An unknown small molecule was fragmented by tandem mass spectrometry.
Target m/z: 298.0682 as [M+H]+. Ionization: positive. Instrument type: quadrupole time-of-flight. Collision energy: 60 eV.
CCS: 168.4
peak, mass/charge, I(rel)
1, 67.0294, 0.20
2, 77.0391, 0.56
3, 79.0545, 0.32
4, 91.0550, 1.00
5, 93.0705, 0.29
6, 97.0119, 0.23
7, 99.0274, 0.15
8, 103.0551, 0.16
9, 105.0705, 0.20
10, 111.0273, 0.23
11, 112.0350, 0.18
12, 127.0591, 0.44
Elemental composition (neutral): C12H15N3O2S2. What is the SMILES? CC(C)(C)c1ccc(S(=O)(=O)Nc2ncccn2)s1.
